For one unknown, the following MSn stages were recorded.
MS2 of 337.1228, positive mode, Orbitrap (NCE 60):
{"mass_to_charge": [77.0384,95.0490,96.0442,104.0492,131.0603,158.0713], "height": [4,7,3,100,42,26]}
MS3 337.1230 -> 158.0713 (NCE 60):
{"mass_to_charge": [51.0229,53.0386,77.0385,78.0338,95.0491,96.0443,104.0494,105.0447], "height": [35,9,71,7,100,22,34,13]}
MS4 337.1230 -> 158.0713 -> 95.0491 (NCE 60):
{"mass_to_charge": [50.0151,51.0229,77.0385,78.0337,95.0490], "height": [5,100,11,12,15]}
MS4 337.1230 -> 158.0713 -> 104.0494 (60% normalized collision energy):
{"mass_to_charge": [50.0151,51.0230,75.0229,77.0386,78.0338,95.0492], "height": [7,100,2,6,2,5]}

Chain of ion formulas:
C17H17N6S+ -(C8H9N3S)-> C9H8N3+ -(C2H2N2)-> C7H6N+
adduct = [M+H]+
formula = C17H16N6S
smiles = CCc1cc2c(NCc3ccc(-n4cncn4)cc3)ncnc2s1
